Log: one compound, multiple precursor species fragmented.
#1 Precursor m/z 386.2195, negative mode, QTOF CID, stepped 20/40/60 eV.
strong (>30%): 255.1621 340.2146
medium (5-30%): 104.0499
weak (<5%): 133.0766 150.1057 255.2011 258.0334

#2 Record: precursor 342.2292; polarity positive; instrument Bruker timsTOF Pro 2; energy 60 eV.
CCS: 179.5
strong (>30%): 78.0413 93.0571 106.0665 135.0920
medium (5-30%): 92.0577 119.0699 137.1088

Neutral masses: 341.2213 from 386.2195 as [M+HCOO]-, 341.2219 from 342.2292 as [M+H]+.
1. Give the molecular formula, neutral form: C19H27N5O
2. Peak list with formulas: from the [M+HCOO]- precursor, 340.2146 C19H26N5O-; 255.1621 C15H19N4-; 104.0499 C7H6N-
3. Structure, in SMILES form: Cn1ncc2c1CCCC2NCc1ccc(NC(=O)NC(C)C)cc1
4. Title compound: 1-(4-{[(1-methyl-4,5,6,7-tetrahydro-1H-indazol-4-yl)amino]methyl}phenyl)-3-(propan-2-yl)urea
